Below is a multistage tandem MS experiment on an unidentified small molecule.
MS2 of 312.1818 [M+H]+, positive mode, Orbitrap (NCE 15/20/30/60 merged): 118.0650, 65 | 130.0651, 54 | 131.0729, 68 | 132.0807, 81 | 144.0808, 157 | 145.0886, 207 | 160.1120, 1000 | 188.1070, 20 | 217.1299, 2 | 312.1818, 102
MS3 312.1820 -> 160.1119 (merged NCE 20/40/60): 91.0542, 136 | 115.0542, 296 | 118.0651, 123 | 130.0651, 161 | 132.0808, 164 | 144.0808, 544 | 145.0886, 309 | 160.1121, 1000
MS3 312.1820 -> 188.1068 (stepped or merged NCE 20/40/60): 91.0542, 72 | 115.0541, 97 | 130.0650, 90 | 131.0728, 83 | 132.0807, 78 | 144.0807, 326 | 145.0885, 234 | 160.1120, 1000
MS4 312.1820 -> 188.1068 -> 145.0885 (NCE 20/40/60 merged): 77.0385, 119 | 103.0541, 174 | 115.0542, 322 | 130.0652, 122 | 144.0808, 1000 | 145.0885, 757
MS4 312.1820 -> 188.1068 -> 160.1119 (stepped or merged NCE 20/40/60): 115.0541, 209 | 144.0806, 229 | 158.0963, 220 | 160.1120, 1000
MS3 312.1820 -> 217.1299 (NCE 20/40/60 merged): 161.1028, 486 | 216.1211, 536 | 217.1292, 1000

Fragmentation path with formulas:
C17H22N5O+ -(C6H8N4O)-> C11H14N+
C17H22N5O+ -(C5H8N4)-> C12H14NO+ -(C2H3O)-> C10H11N+
C17H22N5O+ -(C5H8N4)-> C12H14NO+ -(CO)-> C11H14N+
Give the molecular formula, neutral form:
C17H21N5O
Q: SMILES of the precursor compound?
C1(n2cncn2)CN(C(=O)C2(c3ccc(N(C)C)cc3)CC2)C1
